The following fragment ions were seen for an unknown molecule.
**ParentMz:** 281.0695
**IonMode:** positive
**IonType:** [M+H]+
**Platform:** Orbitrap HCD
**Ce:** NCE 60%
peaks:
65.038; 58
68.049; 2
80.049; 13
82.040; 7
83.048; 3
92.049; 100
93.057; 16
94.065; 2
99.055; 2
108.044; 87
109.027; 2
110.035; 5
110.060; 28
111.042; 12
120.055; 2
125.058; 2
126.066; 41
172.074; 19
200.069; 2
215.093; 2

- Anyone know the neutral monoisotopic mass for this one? 280.0630
- Precursor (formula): C11H13N4O3S+
- MS2 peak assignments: 126.066 C5H8N3O+, 111.042 C4H5N3O+, 93.057 C6H7N+, 92.049 C6H6N+, 82.040 C3H4N3+
- The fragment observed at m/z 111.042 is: C4H5N3O+
- Neutral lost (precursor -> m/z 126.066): C6H5NO2S
- Best-fit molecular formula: C11H12N4O3S
- Sum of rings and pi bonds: 8
- What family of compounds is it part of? Benzene and substituted derivatives / Benzenesulfonamides
- Functional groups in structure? methoxy, aniline nitrogen, sulfonamide, benzene ring, pyrimidine
- What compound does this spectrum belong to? sulfameter
- Structure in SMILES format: c1(OC)cnc(NS(=O)(=O)c2ccc(N)cc2)nc1
